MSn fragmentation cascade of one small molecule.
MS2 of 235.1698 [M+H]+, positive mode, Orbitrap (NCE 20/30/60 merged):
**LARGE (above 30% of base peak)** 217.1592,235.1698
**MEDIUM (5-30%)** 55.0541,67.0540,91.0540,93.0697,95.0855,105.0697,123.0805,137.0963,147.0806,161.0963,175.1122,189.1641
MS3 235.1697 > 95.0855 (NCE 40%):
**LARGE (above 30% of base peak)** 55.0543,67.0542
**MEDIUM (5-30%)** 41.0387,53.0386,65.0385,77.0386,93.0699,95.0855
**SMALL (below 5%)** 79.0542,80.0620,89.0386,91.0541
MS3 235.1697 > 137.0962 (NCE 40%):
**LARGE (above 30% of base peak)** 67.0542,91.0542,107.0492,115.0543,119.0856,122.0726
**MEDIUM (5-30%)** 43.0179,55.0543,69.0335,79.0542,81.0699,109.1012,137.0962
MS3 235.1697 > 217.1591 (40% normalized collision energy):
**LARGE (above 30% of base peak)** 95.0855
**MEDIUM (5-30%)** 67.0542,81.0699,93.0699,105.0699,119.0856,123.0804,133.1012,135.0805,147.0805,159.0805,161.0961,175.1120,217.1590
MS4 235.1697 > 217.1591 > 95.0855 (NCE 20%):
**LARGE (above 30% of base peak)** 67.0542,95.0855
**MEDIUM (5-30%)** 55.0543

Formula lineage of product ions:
C15H23O2+ -(C8H12O2)-> C7H11+
C15H23O2+ -(C6H10O)-> C9H13O+
C15H23O2+ -(H2O)-> C15H21O+ -(C8H10O)-> C7H11+
Formula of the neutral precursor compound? C15H22O2
Compound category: Prenol lipids / Sesquiterpenoids
Annotation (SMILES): CC(C)=C1CC2(C)C(=CC1=O)CCC(O)C2C
Identity: Isopetasol
What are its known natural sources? Petasites pyrenaicus, Petasites hybridus, Petasites fragrans, Petasites formosanus
